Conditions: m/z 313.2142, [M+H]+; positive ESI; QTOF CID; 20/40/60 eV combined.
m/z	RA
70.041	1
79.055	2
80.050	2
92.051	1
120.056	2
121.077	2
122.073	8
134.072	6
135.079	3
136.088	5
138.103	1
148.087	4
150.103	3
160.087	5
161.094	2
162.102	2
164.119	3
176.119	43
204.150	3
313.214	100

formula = C17H24N6
smiles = Cc1nc(C)c(C)c(N2CCCC(c3nncn3C3CC3)C2)n1
